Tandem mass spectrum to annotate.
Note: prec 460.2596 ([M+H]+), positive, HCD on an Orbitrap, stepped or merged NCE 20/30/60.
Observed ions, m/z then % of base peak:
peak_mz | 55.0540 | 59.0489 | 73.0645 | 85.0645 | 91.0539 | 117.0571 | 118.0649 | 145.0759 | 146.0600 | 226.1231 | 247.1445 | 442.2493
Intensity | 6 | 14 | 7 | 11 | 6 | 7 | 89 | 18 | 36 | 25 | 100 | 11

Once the [M+H]+ adduct is accounted for, M = 460.2596 - 1.0073 = 459.2523 Da.
Within 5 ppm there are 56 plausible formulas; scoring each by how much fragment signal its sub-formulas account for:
C28H33N3O3 +0.3 ppm, 100%
C21H33N9OS -1.2 ppm, 100%
C23H34ClN7O +2.1 ppm, 100%
C25H34FN3O4 -2.2 ppm, 100%
Equal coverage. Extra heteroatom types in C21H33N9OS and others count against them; C28H33N3O3 stands (+0.3 ppm, RDBE 14).
Observed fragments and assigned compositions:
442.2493 C28H32N3O2+, loss of water (H2O)
247.1445 C14H19N2O2+, loss of C14H15NO
226.1231 C15H16NO+, loss of C13H18N2O2
146.0600 C9H8NO+, loss of C19H26N2O2
145.0759 C9H9N2+, loss of C19H25NO3
118.0649 C8H8N+, loss of C20H26N2O3
117.0571 C8H7N+, loss of C20H27N2O3
85.0645 C5H9O+, loss of C23H25N3O2
59.0489 C3H7O+, loss of C25H27N3O2
Annotated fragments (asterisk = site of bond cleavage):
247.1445 *C(CN(*)C(=O)C1CC1c1ccccn1)C(C)OC
226.1231 *CN(*)c1ccc(-c2ccc(COC)cc2)cc1
146.0600 *C(=O)C1CC1c1ccccn1
118.0649 *C1CC1c1ccccn1
We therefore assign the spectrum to COCc1ccc(-c2ccc(N(CC(N)C(C)OC)C(=O)C3CC3c3ccccn3)cc2)cc1, a compound of formula C28H33N3O3.
